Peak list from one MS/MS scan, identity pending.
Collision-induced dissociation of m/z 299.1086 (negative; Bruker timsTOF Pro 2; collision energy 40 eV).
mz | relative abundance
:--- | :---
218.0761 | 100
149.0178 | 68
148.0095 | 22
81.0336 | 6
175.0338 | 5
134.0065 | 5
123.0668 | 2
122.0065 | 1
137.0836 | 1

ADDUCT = [M-H]-
PRECURSOR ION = C14H15N6S-
FRAGMENTS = 218.0761 C11H12N3S-, 175.0338 C9H7N2S-, 149.0178 C7H5N2S-, 148.0095 C7H4N2S-, 81.0336 C3H3N3-
FORMULA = C14H16N6S
RDBE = 10
SMILES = c1ccc2sc(N3CCN(Cc4nc[nH]n4)CC3)nc2c1
